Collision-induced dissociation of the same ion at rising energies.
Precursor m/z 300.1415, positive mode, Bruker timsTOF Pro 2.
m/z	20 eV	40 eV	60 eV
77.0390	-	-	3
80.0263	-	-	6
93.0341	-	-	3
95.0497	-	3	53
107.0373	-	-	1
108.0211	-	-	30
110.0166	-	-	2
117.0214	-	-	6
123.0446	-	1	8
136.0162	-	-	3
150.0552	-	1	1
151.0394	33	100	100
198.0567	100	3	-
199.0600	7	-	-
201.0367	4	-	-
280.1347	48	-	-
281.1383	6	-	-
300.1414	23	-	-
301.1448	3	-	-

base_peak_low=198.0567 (C9H9FNO3+); base_peak_high=151.0394 (C8H7O3+)
- What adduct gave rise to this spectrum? [M+H]+
- Fragment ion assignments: 280.1347 C15H19FNO3+; 198.0567 C9H9FNO3+; 151.0394 C8H7O3+
- Chemical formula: C15H19F2NO3
- Structure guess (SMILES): COc1ccc(C(=O)NCC2(C)CCC2)c(OC(F)F)c1
